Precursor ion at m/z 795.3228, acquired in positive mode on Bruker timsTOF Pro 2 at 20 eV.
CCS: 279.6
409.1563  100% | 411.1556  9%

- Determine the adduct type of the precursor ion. [2M+Na]+
- Provide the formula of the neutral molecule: C21H26N2O3S
